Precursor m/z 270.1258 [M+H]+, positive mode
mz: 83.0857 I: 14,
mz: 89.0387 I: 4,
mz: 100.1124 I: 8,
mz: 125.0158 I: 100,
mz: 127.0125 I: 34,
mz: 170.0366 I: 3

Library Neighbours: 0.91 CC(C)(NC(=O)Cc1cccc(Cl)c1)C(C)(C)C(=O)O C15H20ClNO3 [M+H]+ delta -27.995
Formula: C14H20ClNO2
Rdbe: 5
Smiles: CC(C)CC(O)CNC(=O)Cc1ccccc1Cl
Name: 2-(2-chlorophenyl)-N-(2-hydroxy-4-methylpentyl)acetamide
Instrument: Bruker timsTOF Pro 2
Collision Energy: 40 eV
Ccs: 161.4
